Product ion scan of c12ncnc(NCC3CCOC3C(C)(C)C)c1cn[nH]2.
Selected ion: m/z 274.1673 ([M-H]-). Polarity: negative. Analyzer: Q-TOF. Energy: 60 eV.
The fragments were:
strong (>30%): 92.026 107.037 134.046 [C5H4N5-]
medium (5-30%): 105.035 106.029 106.043 132.032 [C5H2N5-] 133.038
Ion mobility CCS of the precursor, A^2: 169.3
